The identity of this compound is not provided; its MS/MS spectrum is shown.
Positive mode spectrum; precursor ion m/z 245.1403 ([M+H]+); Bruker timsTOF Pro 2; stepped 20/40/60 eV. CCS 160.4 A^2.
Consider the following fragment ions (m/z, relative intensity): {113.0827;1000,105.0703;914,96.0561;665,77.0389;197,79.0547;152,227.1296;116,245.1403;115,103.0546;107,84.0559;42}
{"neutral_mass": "244.1324", "formula": "C13H16N4O", "smiles": "Cc1cccc(CC(=O)NCc2n[nH]c(C)n2)c1"}
